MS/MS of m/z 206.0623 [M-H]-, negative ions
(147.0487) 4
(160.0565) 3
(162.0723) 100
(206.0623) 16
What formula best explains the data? C11H10FNO2
Determine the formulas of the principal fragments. 162.0723 C10H9FN-, 147.0487 C9H6FN-
Structure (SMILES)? Cc1[nH]c2ccc(F)cc2c1CC(=O)O
Instrument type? Orbitrap ID-X
Energy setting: NCE 15%
